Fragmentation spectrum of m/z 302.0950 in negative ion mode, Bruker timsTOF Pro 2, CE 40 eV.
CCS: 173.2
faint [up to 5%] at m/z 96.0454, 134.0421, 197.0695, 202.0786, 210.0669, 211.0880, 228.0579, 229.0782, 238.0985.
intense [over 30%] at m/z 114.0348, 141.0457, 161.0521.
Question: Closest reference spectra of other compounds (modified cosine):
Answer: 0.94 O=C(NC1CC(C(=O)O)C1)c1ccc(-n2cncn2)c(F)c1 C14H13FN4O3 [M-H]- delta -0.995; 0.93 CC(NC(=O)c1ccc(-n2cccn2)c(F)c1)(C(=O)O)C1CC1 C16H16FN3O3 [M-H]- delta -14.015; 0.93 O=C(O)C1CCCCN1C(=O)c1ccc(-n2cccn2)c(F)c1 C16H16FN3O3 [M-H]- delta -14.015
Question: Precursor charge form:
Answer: [M-H]-
Question: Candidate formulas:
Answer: C15H14FN3O3 (+1.2 ppm), C12H19Cl2N5 (+1.7 ppm), C12H21ClF3NS (-4.1 ppm), C13H11F2N7 (-7.0 ppm), C10H20F2NO5P (-8.0 ppm); 47 CHNOPSFCl formulas within 10 ppm
Question: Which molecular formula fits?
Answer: C15H14FN3O3
Question: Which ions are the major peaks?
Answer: 228.0579 C12H7FN3O-; 161.0521 C9H6FN2-; 141.0457 C9H5N2-
Question: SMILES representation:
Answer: O=C(O)C1CCCN1C(=O)c1ccc(-n2cccn2)c(F)c1
